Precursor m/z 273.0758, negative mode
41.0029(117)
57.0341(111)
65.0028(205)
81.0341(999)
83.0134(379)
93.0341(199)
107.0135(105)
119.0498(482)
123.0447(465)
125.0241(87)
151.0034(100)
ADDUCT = [M-H]-
NEUTRAL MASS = 274.0841
FORMULA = C15H14O5
PRECURSOR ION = C15H13O5-
FRAGMENTS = 123.0447 C7H7O2-; 119.0498 C8H7O-; 93.0341 C6H5O-; 81.0341 C5H5O-; 41.0029 C2HO-
CLASS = Linear 1,3-diarylpropanoids / Chalcones and dihydrochalcones
NP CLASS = Shikimates and Phenylpropanoids / Flavonoids
GROUPS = ketone; phenol; benzene ring
SMILES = O=C(CCc1ccc(O)cc1)c1c(O)cc(O)cc1O
NAME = phloretin
REPORTED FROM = Vicia faba, Malus pumila and others
INSTRUMENT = Orbitrap ID-X
COLLISION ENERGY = NCE 60%
